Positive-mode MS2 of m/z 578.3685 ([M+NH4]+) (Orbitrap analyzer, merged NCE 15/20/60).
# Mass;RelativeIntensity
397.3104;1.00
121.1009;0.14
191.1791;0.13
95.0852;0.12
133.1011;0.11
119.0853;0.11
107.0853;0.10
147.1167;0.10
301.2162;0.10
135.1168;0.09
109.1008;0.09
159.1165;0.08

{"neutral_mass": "560.3349", "precursor_ion": "C32H52NO8+", "fragments": "397.3104 C27H41O2+, 191.1791 C14H23+, 121.1009 C9H13+", "formula": "C32H48O8", "rdbe": "9", "class": "Prenol lipids / Triterpenoids", "np_class": "Terpenoids; Triterpenoids", "groups": "carboxylic acid, ester, lactone, steroid-type tetracycle", "smiles": "CC(=O)OC1CC2C3(C)CCC(OC(=O)CC(=O)O)C(C)(C)C3CCC2(C)C2(C)CCC(C3(C)CCC(=O)O3)C12"}
